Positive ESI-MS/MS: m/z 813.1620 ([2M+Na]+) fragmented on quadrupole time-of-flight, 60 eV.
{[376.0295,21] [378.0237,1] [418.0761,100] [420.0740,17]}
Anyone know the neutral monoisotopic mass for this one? 395.0861. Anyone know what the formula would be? C18H21NO5S2.
